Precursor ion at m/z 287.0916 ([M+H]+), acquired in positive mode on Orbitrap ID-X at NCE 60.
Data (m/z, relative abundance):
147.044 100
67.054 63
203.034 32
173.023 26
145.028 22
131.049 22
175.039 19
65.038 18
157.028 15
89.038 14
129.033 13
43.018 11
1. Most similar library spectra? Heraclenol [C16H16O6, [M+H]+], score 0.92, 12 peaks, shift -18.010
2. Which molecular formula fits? C16H14O5
3. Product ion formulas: 203.034 C11H7O4+, 175.039 C10H7O3+, 173.023 C10H5O3+, 157.028 C10H5O2+, 67.054 C5H7+, 65.038 C5H5+, 43.018 C2H3O+
4. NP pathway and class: Shikimates and Phenylpropanoids > Coumarins
5. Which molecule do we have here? Heraclenin
6. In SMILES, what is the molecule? CC1(C)OC1COc1c2occc2cc2ccc(=O)oc12
7. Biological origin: Prangos uloptera, Ammi majus, Stauranthus perforatus, among others
